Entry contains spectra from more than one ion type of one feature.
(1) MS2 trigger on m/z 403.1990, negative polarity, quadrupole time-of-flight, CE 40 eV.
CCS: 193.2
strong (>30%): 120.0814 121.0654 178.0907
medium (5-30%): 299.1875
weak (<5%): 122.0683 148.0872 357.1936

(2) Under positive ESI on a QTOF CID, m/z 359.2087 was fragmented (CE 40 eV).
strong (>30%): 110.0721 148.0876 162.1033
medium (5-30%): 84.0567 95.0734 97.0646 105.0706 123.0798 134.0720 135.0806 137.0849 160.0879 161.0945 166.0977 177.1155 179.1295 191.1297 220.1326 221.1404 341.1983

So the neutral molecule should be 358.2008 from 403.1990 as [M+HCOO]-, 358.2014 from 359.2087 as [M+H]+.
Q: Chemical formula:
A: C19H26N4O3
Q: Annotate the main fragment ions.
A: from the [M+H]+ precursor, 162.1033 C9H12N3+, 160.0879 C9H10N3+, 148.0876 C8H10N3+, 123.0798 C8H11O+, 110.0721 C5H8N3+
Q: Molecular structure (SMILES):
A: C1(O)CC(c2nncn2C)CC1CNC(=O)COc1c(C)cccc1C
